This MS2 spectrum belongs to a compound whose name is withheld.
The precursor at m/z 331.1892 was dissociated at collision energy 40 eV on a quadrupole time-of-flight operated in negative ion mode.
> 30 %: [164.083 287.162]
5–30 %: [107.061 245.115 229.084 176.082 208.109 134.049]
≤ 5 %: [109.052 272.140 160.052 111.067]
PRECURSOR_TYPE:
[M-H]-
So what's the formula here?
C16H24N6O2
Functional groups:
amide, pyrazole
Deduced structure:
CC1Cc2c(C(=O)N(C)Cc3nncn3C(C)C)n[nH]c2C(C)O1
